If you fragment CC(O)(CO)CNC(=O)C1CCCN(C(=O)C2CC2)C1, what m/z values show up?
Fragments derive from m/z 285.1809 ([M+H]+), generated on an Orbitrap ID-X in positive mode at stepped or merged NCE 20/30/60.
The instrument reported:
69.0333[41] [C4H5O+];84.0806[91] [C5H10N+];112.0756[51] [C6H10NO+];152.1069[35] [C9H14NO+];180.1019[100] [C10H14NO2+];199.1440[12] [C10H19N2O2+];267.1703[73] [C14H23N2O3+];285.1809[30] [C14H25N2O4+]
